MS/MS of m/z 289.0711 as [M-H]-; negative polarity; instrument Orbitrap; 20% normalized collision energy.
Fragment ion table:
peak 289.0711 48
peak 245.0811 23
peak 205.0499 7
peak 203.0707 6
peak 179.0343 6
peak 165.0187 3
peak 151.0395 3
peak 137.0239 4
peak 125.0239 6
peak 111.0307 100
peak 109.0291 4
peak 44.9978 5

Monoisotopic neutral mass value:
290.0790
The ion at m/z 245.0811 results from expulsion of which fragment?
CO2
Proposed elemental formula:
C15H14O6
Give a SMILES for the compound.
Oc1cc(O)c2c(c1)OC(c1ccc(O)c(O)c1)C(O)C2
Proper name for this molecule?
(+)-catechin
